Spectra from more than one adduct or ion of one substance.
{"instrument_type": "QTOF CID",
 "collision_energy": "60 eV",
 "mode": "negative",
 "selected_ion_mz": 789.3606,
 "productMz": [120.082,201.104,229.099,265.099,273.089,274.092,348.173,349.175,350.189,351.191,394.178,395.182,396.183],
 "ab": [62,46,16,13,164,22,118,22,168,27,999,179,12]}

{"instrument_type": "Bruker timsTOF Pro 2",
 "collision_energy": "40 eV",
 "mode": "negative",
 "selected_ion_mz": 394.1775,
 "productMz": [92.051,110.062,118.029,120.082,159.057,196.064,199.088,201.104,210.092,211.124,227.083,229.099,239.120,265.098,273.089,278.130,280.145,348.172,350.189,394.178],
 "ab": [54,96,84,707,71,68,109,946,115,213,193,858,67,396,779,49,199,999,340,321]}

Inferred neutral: 395.1839 from 789.3606 as [2M-H]-; 395.1848 from 394.1775 as [M-H]-
1. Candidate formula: C22H25N3O4
2. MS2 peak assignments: from the [2M-H]- precursor, 394.178 C22H24N3O4-; 350.189 C21H24N3O2-; 348.173 C21H22N3O2-; 273.089 C14H13N2O4-; 120.082 C8H10N-
3. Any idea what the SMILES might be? CC(C)(C(=O)Nc1cccc(C(=O)N2CCCCC2C(=O)O)c1)c1cccnc1
